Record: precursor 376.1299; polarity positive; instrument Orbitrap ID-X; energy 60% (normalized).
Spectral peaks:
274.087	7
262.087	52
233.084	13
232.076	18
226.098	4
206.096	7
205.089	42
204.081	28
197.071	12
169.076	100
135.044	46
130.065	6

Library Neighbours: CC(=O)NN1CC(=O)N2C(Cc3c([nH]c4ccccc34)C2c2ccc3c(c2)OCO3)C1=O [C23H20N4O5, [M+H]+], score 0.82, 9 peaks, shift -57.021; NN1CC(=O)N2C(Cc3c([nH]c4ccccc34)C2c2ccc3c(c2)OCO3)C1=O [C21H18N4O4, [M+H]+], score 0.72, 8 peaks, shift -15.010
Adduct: [M+H]+
Formula: C21H17N3O4
Fragments: 262.087 C17H12NO2+, 169.076 C11H9N2+, 135.044 C8H7O2+
Class: Pyridoindoles
Smiles: O=C1NCC(=O)N2C1Cc1c([nH]c3ccccc13)C2c1ccc2c(c1)OCO2
Name: Nortadalafil
